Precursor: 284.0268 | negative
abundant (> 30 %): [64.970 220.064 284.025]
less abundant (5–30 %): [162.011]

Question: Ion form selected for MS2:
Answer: [M-H]-
Question: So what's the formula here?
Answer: C11H12ClN3O2S
Question: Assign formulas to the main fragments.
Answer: 64.970 HO2S-
Question: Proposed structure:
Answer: NCCNS(=O)(=O)c1ccc(Cl)c2ccncc12
Question: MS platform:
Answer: Orbitrap ID-X
Question: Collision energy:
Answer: NCE 30%
